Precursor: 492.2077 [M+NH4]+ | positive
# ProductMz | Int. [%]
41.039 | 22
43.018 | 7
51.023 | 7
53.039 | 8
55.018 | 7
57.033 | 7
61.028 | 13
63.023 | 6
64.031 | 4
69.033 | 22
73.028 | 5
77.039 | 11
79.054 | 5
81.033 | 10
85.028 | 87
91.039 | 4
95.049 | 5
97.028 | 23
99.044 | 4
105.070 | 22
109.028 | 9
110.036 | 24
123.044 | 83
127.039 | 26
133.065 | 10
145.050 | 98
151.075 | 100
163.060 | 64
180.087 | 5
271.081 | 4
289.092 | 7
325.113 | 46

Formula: C21H30O12
Precursor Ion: C21H34NO12+
Fragments: 163.060 C6H11O5+, 151.075 C9H11O2+, 145.050 C6H9O4+, 127.039 C6H7O3+, 85.028 C4H5O2+
Class: Carbohydrates and carbohydrate conjugates
Np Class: Shikimates and Phenylpropanoids / Phenylpropanoids (C6-C3)
Smiles: C=CCc1ccc(OC2OC(CO)C(O)C(O)C2O)c(OC2OC(CO)C(O)C(O)C2O)c1
Name: 3,4-Dihydroxyallylbenzene 3,4-di-O-glucoside
Reported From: Piper retrofractum, Alpinia officinarum
Instrument: Orbitrap ID-X, MSn scans merged into one pseudo-MS2
Collision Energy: stepped or merged NCE 15/20/40/60
